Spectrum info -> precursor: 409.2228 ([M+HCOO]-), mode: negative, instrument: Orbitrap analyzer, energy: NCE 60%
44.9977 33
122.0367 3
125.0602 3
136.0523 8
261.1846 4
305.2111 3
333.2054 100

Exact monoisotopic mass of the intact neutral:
364.2250
Formula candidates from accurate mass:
C19H34F2O2S (-0.4 ppm), C21H32O5 (-1.0 ppm), C22H33FOS (+2.7 ppm), C14H32N6O3S (-2.9 ppm); 14 CHNOPSFCl formulas within 5 ppm
Candidate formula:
C21H32O5
Peak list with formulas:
333.2054 C20H29O4-, 261.1846 C17H25O2-, 136.0523 C8H8O2-, 125.0602 C7H9O2-, 122.0367 C7H6O2-
Which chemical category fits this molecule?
Lipids and lipid-like molecules > Steroids and steroid derivatives > Hydroxysteroids
Can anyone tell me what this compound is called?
Tetrahydrocortisone
Top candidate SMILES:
CC12CCC(O)CC1CCC1C2C(=O)CC2(C)C1CCC2(O)C(=O)CO
